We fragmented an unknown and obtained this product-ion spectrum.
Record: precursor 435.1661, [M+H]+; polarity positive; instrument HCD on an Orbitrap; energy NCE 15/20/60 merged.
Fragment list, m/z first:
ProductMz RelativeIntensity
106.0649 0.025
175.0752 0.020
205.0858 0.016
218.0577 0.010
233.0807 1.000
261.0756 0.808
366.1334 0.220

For [M+H]+ the neutral molecule weighs 435.1661 - 1.0073 = 434.1588.
Within 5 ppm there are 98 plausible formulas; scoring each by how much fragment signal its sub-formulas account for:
C21H24F2N4O2S 0.0 ppm, 100%
C23H22N4O5 -0.5 ppm, 100%
C14H24FN8O5P -0.7 ppm, 100%
C18H23ClN8O3 +1.5 ppm, 100%
C17H23N8O4P +1.9 ppm, 100%
Coverage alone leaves C23H22N4O5 and C18H23ClN8O3 tied. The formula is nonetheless C23H22N4O5 (-0.5 ppm, RDBE 15).
What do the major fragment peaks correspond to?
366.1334 C21H20NO5+, loss of C2H3N3
261.0756 C14H13O5+, loss of C9H10N4
233.0807 C13H13O4+, loss of C10H10N4O
Suggested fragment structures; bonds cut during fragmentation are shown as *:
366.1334 *Cc1ccc(NC(=O)Cc2c(C)c3c(OC)cc(OC)cc3oc2=O)cc1
261.0756 *C(=O)Cc1c(C)c2c(OC)cc(OC)cc2oc1=O
233.0807 *Cc1c(C)c2c(OC)cc(OC)cc2oc1=O
Best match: COc1cc(OC)c2c(C)c(CC(=O)Nc3ccc(Cn4cncn4)cc3)c(=O)oc2c1 [C23H22N4O5]
